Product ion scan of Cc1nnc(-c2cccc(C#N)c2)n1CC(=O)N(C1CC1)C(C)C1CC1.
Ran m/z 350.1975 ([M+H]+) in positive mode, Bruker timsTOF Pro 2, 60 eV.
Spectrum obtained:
225.0767 2 C12H9N4O+ / 197.0824 18 C11H9N4+ / 185.0828 100 C10H9N4+ / 144.0556 16 / 129.0451 36 / 117.0461 6 / 116.0499 3 C8H6N+ / 102.0340 8 C7H4N+ / 70.0653 6 C4H8N+
